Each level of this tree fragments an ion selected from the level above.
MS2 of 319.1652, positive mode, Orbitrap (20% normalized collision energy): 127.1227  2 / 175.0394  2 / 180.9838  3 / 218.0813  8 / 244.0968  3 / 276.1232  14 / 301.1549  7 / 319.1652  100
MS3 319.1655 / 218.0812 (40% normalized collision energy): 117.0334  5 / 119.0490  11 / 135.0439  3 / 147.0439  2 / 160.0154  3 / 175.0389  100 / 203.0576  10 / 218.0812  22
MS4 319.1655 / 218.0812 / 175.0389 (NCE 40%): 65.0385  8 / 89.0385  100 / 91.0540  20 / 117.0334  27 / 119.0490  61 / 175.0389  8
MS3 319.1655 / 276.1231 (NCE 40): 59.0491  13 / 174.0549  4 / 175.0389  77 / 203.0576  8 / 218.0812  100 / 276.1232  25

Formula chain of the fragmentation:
C17H23N2O4+, minus C5H11NO gives C12H12NO3+, minus C2H5N gives C10H7O3+
C17H23N2O4+, minus C2H5N gives C15H18NO4+
adduct: [M+H]+
formula: C17H22N2O4
smiles: COc1cccc2cc(C(=O)N3CCN(CC(C)O)CC3)oc12
